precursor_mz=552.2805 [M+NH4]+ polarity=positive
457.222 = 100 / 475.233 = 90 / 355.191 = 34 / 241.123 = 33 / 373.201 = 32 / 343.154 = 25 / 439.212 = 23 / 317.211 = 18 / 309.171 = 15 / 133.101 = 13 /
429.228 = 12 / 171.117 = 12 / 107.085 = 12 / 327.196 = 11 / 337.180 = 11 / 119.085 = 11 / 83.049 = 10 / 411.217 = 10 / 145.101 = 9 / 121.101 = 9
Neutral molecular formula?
C28H38O10
Q: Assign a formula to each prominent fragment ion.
475.233 C26H35O8+, 457.222 C26H33O7+, 439.212 C26H31O6+, 373.201 C22H29O5+, 355.191 C22H27O4+, 343.154 C20H23O5+, 317.211 C20H29O3+, 241.123 C16H17O2+
What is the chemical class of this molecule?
Steroids and steroid derivatives / Steroid lactones
SMILES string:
C=C1CC2C3(C)C(O)CC(=O)C(C)(C)C3C(O)C(OC(C)=O)C2(C)C2C(=O)OC(C)(C(=O)OC)C(=O)C12C
Instrument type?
Orbitrap ID-X, MSn scans merged into one pseudo-MS2
CE:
stepped or merged NCE 15/20/40/60
